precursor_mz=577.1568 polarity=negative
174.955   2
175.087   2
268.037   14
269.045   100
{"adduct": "[M-H]-", "candidate_formulas": "C27H30O14 (+0.9 ppm), C28H29ClF6O4 (-3.1 ppm), C15H32FN10O7PS2 (+3.9 ppm), C20H29F6N6O3PS (-4.0 ppm); 396 CHNOPSFCl formulas within 5 ppm", "formula": "C27H30O14", "class": "Phenylpropanoids and polyketides > Flavonoids > Flavonoid glycosides", "np_class": "Shikimates and Phenylpropanoids; Flavonoids", "smiles": "CC1OC(OC2C(Oc3cc(O)c4c(=O)cc(-c5ccc(O)cc5)oc4c3)OC(CO)C(O)C2O)C(O)C(O)C1O", "name": "Rhoifolin", "reported_from": "Vicia faba, Citrus maxima, among others", "instrument": "Orbitrap ID-X", "collision_energy": "45% (normalized)"}
